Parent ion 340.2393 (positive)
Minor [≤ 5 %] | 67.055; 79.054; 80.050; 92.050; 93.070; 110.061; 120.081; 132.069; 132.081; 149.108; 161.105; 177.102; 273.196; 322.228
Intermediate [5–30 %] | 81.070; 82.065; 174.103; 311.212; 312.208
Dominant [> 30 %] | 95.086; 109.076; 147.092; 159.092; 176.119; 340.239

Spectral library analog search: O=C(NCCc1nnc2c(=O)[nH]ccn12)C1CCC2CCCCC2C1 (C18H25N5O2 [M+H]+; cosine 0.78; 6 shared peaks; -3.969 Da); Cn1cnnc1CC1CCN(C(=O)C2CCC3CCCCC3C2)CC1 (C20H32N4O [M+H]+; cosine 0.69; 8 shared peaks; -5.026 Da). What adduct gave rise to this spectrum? [M+H]+. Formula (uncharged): C21H29N3O. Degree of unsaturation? 9. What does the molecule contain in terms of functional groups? amide; pyrimidine. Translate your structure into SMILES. O=C(C1CCC(C2CCC2)CC1)N1CCc2nc(C3CC3)ncc2C1. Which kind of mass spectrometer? Bruker timsTOF Pro 2. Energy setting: 40 eV. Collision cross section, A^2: 199.0.
